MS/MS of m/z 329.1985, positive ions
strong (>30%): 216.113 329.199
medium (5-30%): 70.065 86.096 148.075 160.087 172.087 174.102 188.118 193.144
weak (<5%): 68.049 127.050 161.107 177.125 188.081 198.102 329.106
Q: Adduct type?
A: [M+H]+
Q: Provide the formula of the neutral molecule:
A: C18H24N4O2
Q: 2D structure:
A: C1(n2cc(NC(=O)NCCCc3ccccc3)cn2)CCOCC1
Q: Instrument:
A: Orbitrap ID-X
Q: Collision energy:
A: NCE 20/45/60 merged
